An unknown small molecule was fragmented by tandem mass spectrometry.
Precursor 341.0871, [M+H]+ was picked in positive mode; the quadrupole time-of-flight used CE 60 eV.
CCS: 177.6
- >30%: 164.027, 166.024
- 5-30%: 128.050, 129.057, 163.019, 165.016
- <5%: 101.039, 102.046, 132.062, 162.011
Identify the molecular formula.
C16H15ClF2N2O2
SMILES:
c1(C(=O)N2CCC(O)(C(F)F)CC2)ccnc2cc(Cl)ccc12
Which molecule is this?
1-(7-chloroquinoline-4-carbonyl)-4-(difluoromethyl)piperidin-4-ol
